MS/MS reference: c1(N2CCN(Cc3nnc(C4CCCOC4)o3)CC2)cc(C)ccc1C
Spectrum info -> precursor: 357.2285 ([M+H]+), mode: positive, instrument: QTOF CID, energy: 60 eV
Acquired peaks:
peak_list <- data.frame(mz = c(188.1316, 160.1126, 145.0893, 144.0819, 132.0813, 131.0735, 117.0582, 105.0704),
  intensity = c(93, 98, 100, 68, 66, 25, 21, 30),
  ann = c("C12H16N2+", "C11H14N+", "C10H11N+", "C10H10N+", "C9H10N+", "C9H9N+", "C8H7N+", "C8H9+"))
CCS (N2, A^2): 190.2
